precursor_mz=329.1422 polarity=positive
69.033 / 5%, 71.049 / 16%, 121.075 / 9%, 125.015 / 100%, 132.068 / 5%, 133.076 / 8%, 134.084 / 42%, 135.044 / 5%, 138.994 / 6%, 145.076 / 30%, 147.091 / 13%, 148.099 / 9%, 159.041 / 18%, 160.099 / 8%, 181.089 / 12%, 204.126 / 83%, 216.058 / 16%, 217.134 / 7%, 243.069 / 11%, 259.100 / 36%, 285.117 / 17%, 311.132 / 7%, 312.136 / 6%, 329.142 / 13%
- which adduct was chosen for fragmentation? [M+H]+
- Which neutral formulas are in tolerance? C9H24N6O3S2 (-0.6 ppm), C19H21ClN2O (+2.1 ppm), C18H26Cl2O (-3.5 ppm); 26 CHNOPSFCl formulas within 5 ppm
- Chemical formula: C19H21ClN2O
- Suggested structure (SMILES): CC1CCN(c2cc(N)cc(C(=O)c3ccc(Cl)cc3)c2)CC1
- MS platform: Orbitrap ID-X
- Energy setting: NCE 45%
